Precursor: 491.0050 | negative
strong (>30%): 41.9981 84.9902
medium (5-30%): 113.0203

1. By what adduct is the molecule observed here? [M-H]-
2. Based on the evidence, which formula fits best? C17H9ClF8N2O4
3. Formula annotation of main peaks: 113.0203 C6H3F2-, 84.9902 CF3O-, 41.9981 CNO-
4. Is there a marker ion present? 41.9981 = cyanate
5. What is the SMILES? O=C(NC(=O)c1c(F)cccc1F)Nc1ccc(OC(F)(F)C(F)OC(F)(F)F)c(Cl)c1
6. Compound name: Novaluron
7. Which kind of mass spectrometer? Orbitrap ID-X
8. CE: 60% (normalized)
